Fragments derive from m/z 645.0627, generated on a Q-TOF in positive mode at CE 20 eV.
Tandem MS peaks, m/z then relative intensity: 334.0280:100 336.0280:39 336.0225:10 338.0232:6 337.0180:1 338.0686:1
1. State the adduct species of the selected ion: [2M+Na]+
2. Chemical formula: C14H14ClNO3S
